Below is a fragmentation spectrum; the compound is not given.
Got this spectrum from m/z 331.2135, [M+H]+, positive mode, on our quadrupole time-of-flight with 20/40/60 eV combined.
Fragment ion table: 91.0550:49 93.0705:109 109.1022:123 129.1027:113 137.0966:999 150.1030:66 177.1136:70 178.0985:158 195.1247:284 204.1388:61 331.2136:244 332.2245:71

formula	C18H26N4O2
smiles	CC1CCC(=CC(=O)NC2CCC(=O)NC2c2ccnn2C)CC1
